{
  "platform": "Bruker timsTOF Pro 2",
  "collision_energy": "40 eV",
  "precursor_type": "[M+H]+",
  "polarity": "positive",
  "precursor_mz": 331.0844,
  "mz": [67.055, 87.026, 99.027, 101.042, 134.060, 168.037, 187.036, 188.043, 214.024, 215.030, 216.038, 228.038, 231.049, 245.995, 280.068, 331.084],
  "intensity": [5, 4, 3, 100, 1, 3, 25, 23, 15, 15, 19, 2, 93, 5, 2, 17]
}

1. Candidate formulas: C13H13F3N4OS (+2.7 ppm), C15H19FO3S2 (+3.5 ppm), C10H17F2N2O6P (-6.4 ppm), C13H21Cl2FO4 (-9.0 ppm); 82 CHNOPSFCl formulas within 10 ppm
2. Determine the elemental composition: C13H13F3N4OS
3. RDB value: 8
4. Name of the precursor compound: N-(thian-3-yl)-3-(trifluoromethyl)imidazo[1,5-a]pyrazine-1-carboxamide
5. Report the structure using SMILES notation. O=C(NC1CCCSC1)c1nc(C(F)(F)F)n2ccncc12
